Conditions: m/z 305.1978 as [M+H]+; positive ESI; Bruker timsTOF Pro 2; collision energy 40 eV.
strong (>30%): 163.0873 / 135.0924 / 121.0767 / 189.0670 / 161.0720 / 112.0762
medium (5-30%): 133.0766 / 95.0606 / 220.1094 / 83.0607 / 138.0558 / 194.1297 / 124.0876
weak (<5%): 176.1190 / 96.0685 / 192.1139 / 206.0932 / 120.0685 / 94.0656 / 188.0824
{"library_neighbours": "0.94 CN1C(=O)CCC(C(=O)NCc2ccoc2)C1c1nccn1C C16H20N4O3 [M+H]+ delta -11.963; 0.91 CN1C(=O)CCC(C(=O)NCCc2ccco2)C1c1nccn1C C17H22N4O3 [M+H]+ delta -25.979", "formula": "C16H24N4O2", "groups": "amide; lactam; imidazole", "smiles": "CCC=CCNC(=O)C1CCC(=O)N(C)C1c1nccn1C"}
